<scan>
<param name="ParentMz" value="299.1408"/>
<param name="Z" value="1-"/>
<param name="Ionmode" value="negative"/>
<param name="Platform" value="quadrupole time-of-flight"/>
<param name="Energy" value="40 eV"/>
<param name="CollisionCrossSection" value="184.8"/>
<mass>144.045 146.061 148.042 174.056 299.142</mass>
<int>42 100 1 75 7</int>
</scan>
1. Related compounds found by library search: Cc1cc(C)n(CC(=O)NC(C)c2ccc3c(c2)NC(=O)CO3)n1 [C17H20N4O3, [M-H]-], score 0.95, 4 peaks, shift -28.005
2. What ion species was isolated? [M-H]-
3. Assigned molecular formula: C17H20N2O3
4. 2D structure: CC(NC(=O)C1CC=CCC1)c1ccc2c(c1)NC(=O)CO2
